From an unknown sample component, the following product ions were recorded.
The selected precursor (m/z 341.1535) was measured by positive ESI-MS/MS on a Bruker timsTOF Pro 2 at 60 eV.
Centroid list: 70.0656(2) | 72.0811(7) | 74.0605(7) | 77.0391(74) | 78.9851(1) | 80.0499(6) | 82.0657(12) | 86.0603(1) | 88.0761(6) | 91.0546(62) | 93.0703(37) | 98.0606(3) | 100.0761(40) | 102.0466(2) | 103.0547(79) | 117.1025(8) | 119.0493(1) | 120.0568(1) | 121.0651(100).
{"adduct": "[M+H]+", "neutral_mass": "340.1457", "precursor_ion": "C16H25N2O4S+", "fragments": "117.1025 C5H13N2O+; 103.0547 C8H7+; 100.0761 C5H10NO+; 91.0546 C7H7+; 82.0657 C5H8N+; 77.0391 C6H5+; 74.0605 C3H8NO+; 72.0811 C4H10N+", "diagnostic_ions": "100.0761 = methylene-morpholinium, 91.0546 = benzyl/tropylium, 77.0391 = phenyl", "formula": "C16H24N2O4S", "rdbe": "6", "groups": "amide; tertiary amine; benzene ring; morpholine", "smiles": "CC(=O)NCC1CN(C(C)c2ccc(S(C)(=O)=O)cc2)CCO1"}
